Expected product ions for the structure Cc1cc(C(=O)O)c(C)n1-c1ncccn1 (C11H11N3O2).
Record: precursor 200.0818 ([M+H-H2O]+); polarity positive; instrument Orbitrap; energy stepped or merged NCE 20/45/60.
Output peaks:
- HIGH, 30-100%: 200.0818 [C11H10N3O+]
- MID, 5-30%: 97.0395 / 131.0603 / 145.0760 / 157.0634 [C9H7N3+] / 170.0712 [C10H8N3+] / 171.0791 [C10H9N3+] / 172.0869 [C10H10N3+]
- LOW, 0-5%: 93.0571 [C6H7N+] / 95.0490 / 96.0442 [C5H6NO+] / 104.0493 [C7H6N+] / 120.0556 / 130.0651 / 156.0554 [C9H6N3+] / 159.0552
